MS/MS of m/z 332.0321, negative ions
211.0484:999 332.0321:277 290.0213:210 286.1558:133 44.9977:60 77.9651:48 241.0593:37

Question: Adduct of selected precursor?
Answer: [M-H]-
Question: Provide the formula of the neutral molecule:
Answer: C12H10F3N3O3S
Question: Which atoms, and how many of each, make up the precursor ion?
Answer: C12H9F3N3O3S-
Question: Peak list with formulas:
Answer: 290.0213 C10H7F3N3O2S-, 211.0484 C10H6F3N2-, 77.9651 NO2S-
Question: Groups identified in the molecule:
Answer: amide, sulfonamide, benzene ring, pyrazole, trifluoromethyl
Question: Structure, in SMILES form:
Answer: CC(=O)NS(=O)(=O)c1cnn(-c2cccc(C(F)(F)F)c2)c1
Question: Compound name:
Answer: N-({1-[3-(trifluoromethyl)phenyl]-1H-pyrazol-4-yl}sulfonyl)acetamide
Question: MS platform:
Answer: Orbitrap ID-X
Question: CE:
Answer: NCE 30%
